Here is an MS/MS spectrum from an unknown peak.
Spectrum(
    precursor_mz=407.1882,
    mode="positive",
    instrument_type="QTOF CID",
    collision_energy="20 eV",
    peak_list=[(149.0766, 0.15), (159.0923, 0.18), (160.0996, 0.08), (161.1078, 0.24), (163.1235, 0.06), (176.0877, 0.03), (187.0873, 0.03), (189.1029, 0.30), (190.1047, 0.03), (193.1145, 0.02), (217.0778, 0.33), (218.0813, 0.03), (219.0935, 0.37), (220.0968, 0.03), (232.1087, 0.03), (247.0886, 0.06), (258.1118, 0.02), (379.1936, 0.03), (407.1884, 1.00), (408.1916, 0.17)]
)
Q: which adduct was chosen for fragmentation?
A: [M+H]+
Q: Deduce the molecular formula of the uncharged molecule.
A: C23H23FN4O2
Q: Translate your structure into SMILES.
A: Cc1ccc(F)cc1C1(c2noc(C(=O)N3CCN(c4ccccc4)CC3)n2)CC1
